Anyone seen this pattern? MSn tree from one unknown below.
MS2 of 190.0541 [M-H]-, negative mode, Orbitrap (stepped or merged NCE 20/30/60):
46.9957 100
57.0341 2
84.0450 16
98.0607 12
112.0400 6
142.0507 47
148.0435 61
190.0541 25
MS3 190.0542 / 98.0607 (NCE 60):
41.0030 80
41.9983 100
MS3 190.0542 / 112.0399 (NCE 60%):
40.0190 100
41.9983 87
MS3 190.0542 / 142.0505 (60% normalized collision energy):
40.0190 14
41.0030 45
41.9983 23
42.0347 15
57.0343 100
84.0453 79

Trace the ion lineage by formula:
C7H12NO3S-, minus C2H4O2S gives C5H8NO-
C7H12NO3S-, minus C2H6OS gives C5H6NO2-
C7H12NO3S-, minus CH4S gives C6H8NO3-
Candidate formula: C7H13NO3S. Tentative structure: O=C(O)C(CCSC)NC(C)=O. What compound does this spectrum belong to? N-Acetyl-L-methionine.
